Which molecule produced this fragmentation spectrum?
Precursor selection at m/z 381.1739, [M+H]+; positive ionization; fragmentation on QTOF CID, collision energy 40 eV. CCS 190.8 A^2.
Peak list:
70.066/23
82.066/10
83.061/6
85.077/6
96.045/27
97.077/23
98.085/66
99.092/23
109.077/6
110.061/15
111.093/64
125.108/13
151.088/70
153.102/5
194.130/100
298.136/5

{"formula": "C18H22F2N4O3", "groups": "amide, tertiary amine, benzene ring, piperazine", "smiles": "Cc1cc(CN2CCN(CC(=O)Nc3ccccc3OC(F)F)CC2)on1", "name": "N-[2-(difluoromethoxy)phenyl]-2-{4-[(3-methyl-1,2-oxazol-5-yl)methyl]piperazin-1-yl}acetamide"}
